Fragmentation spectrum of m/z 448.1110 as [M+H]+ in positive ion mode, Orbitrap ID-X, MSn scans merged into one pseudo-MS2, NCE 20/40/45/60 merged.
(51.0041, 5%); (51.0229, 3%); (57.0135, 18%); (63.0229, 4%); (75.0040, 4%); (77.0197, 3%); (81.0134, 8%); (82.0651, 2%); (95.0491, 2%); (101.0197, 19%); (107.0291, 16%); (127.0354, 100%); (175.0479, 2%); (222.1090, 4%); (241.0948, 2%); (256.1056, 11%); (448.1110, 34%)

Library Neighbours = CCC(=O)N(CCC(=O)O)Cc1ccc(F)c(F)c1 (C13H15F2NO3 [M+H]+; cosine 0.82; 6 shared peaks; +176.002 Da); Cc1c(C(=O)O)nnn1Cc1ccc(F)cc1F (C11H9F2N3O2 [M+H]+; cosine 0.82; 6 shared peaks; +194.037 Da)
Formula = C19H18F5N3O2S
Smiles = O=S(=O)(Cc1cc(F)ccc1F)N1CCC2CN(c3ccc(C(F)(F)F)cn3)CC21
